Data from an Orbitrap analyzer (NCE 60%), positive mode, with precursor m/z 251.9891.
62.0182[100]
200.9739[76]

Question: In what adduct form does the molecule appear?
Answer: [M+Na]+
Question: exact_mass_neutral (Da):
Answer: 228.9996
Question: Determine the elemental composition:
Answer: C5H12NO3PS2
Question: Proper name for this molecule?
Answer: dimethoate
Question: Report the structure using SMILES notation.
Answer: CNC(=O)CSP(=S)(OC)OC
